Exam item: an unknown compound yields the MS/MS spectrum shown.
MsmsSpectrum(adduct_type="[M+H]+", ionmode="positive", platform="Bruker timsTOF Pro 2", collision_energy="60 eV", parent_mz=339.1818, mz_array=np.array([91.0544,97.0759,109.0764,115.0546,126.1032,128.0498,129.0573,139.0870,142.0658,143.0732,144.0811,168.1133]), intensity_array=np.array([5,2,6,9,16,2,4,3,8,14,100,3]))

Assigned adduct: [M+H]+. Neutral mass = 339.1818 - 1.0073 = 338.1745 Da.
Of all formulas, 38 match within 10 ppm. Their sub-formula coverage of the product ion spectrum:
C19H22N4O2 +0.7 ppm, 100%
C16H23FN4O3 -2.6 ppm, 100%
C12H19FN10O +5.3 ppm, 100%
C16H26N4O2S -9.2 ppm, 100%
Parsimony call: C19H22N4O2 (+0.7 ppm, RDBE 11) beats C16H23FN4O3, which covers the fragments equally but needs more heteroatom kinds.
Main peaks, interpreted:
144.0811 C10H10N+, loss of C9H13N3O2
143.0732 C10H9N+, loss of C9H14N3O2
142.0658 C10H8N+, loss of C9H15N3O2
129.0573 C9H7N+, loss of C10H16N3O2
126.1032 C6H12N3+, loss of C13H11NO2
115.0546 C9H7+, loss of C10H16N4O2
109.0764 C6H9N2+, loss of C13H14N2O2
Solution: 1-[3-(5-methyl-1,2,4-oxadiazol-3-yl)piperidin-1-yl]-2-(7-methyl-1H-indol-3-yl)ethan-1-one (C19H22N4O2), SMILES Cc1nc(C2CCCN(C(=O)Cc3c[nH]c4c(C)cccc34)C2)no1.
